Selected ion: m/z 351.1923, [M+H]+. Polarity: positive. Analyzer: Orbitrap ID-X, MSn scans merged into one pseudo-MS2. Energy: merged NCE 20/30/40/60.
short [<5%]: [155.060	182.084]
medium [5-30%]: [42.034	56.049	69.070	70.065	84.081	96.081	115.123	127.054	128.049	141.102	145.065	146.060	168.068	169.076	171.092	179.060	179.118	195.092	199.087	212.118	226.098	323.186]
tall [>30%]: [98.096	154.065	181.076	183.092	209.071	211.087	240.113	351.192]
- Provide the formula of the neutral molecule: C19H22N6O
- Which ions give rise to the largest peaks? 98.096 C6H12N+; 70.065 C4H8N+; 56.049 C3H6N+
- Diagnostic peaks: 70.065 = pyrrolinium (proline/pyrrolidine immonium)
- Tentative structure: Cc1c(C(=O)N2CCC(C)(CN)C2)nnn1-c1ccc2ncccc2c1
